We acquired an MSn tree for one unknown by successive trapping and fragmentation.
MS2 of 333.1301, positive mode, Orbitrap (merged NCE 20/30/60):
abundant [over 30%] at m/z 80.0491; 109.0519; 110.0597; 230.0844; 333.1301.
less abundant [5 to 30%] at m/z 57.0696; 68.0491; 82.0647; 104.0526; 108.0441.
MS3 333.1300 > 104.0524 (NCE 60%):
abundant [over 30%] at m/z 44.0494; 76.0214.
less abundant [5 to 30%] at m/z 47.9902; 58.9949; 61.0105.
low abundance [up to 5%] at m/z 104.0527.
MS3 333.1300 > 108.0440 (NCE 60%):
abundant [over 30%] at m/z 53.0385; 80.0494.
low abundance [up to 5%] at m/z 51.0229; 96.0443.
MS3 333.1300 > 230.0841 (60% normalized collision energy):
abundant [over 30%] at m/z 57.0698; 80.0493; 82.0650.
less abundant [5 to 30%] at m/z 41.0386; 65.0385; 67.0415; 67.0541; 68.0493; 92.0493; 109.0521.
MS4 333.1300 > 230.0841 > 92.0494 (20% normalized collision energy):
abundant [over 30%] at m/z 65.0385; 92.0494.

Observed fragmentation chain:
C14H25N2O3S2+ -(C10H15NO3S)-> C4H10NS+
C14H25N2O3S2+ -(C8H19NO2S2)-> C6H6NO+
C14H25N2O3S2+ -(C4H9NS)-> C10H16NO3S+ -(C4H10O3S)-> C6H6N+
ADDUCT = [M+H]+
FORMULA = C14H24N2O3S2
SMILES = N(CC(c1ccoc1)N1CCSCC1)S(=O)(=O)CC(C)C
